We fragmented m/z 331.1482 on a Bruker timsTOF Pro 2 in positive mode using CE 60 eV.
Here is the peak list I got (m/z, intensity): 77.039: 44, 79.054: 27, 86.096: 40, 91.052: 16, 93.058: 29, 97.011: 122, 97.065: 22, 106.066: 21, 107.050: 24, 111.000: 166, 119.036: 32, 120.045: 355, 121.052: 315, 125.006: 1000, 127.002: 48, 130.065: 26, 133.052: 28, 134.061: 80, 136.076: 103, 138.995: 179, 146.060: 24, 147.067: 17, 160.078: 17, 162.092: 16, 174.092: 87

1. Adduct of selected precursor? [M+H]+
2. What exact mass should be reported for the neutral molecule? 330.1402
3. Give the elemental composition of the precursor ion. C18H23N2O2S+
4. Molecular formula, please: C18H22N2O2S
5. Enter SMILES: c1ccc(N2CCC(NC(=O)c3ccc(C)s3)CC2)c(OC)c1
